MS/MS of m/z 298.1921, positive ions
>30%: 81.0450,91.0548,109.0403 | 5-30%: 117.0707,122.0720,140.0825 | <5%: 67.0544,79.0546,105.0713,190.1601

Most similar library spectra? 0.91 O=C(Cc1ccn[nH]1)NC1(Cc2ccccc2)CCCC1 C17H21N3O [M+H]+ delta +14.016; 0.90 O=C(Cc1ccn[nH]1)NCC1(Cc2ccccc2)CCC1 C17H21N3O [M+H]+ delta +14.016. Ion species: [M+H]+. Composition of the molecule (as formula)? C18H23N3O. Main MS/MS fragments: 140.0825 C6H10N3O+; 122.0720 C6H8N3+; 109.0403 C5H5N2O+; 91.0548 C7H7+; 81.0450 C4H5N2+. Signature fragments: 91.0548 = benzyl/tropylium. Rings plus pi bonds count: 9. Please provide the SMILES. CN(C(=O)Cc1ccn[nH]1)C1CCCC1Cc1ccccc1. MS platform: Bruker timsTOF Pro 2. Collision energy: 40 eV. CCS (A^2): 165.4.
